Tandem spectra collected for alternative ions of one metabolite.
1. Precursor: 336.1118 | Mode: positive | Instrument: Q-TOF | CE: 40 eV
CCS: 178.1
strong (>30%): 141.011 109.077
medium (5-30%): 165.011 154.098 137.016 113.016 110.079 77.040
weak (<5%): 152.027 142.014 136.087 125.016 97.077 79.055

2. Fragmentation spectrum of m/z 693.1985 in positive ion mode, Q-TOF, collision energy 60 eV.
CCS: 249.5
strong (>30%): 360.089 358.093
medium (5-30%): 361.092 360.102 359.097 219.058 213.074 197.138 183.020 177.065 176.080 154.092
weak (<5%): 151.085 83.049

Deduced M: 335.1045 from 336.1118 as [M+H]+, 335.1046 from 693.1985 as [2M+Na]+.
Formula	C16H18ClN3O3
Fragments	from the [M+H]+ precursor, 165.011 C9H6ClO+, 154.098 C7H12N3O+, 113.016 C6H6Cl+, 109.077 C6H9N2+, 77.040 C6H5+
Smiles	O=C(O)CC(NC(=O)Cn1nc(C)cc1C)c1ccccc1Cl
Name	3-(2-chlorophenyl)-3-[2-(3,5-dimethyl-1H-pyrazol-1-yl)acetamido]propanoic acid
